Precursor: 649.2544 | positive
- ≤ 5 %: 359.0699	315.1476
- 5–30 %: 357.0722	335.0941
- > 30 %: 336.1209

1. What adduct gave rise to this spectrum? [2M+Na]+
2. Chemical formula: C18H19NO4
3. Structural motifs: ester; amide; phenol; methoxy; benzene ring; piperidine
4. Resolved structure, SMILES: COC(=O)C1CCN(C(=O)c2cc3ccccc3cc2O)CC1
5. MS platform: Bruker timsTOF Pro 2
6. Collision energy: 20 eV
7. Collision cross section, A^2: 246.4
